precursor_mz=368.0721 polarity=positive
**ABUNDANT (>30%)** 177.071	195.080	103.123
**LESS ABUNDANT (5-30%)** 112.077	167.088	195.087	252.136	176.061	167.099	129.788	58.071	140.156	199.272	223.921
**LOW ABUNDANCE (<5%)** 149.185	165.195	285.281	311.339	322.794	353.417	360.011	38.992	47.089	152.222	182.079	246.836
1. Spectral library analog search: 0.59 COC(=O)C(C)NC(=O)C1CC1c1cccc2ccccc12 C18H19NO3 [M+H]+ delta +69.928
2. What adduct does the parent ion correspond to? [M+H]+
3. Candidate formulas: C17H18ClNO4S (+0.9 ppm), C11H13N9O2S2 (+4.0 ppm), C10H15ClFN7O3S (+5.1 ppm), C8H17ClF3N7S2 (+5.7 ppm); 137 CHNOPSFCl formulas within 10 ppm
4. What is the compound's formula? C17H18ClNO4S
5. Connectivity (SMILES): c1(CCNC(=O)c2cc(S(C)(=O)=O)ccc2Cl)ccccc1OC
6. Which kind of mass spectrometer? Bruker timsTOF Pro 2
7. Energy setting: 40 eV
8. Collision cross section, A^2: 200.3
